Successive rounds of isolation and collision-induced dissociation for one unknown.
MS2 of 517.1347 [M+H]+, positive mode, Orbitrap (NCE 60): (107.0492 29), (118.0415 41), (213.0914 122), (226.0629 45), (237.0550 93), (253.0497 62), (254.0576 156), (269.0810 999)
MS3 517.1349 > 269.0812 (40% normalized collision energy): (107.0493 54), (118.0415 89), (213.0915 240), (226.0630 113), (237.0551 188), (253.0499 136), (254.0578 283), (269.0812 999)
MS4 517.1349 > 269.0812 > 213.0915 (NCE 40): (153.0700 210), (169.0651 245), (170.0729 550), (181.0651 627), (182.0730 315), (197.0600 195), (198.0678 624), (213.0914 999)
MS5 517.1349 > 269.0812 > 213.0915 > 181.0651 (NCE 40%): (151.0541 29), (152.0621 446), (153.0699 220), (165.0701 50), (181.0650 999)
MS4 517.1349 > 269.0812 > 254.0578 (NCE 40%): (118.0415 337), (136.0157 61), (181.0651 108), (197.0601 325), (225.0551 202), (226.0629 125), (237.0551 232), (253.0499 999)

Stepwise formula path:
C25H25O12+ -(C9H12O8)-> C16H13O4+ -(C2O2)-> C14H13O2+ -(CH4O)-> C13H9O+
C25H25O12+ -(C9H12O8)-> C16H13O4+ -(CH3)-> C15H10O4+
Formula	C25H24O12
Name	Formononetin 7-O-glucoside-6''-O-malonate
Smiles	COc1ccc(-c2coc3cc(OC4OC(COC(=O)CC(=O)O)C(O)C(O)C4O)ccc3c2=O)cc1
